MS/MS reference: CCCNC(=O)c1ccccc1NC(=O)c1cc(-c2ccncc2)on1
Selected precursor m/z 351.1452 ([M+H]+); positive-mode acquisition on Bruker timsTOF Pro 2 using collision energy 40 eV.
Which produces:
Product m/z & norm. int. [%] & annotation \\
292.071 & 3 & C16H10N3O3+ \\
205.098 & 3 & C11H13N2O2+ \\
163.051 & 6 & C8H7N2O2+ \\
147.056 & 100 & C8H7N2O+ \\
146.024 & 55 & C8H4NO2+ \\
145.040 & 2 & C8H5N2O+ \\
120.045 & 5 & C7H6NO+ \\
119.061 & 16 & C7H7N2+ \\
104.049 & 3 & C7H6N+ \\
92.050 & 2 & C6H6N+ \\
90.034 & 3 & C6H4N+ \\
79.042 & 12 & C5H5N+ \\
Ion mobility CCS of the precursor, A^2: 201.6
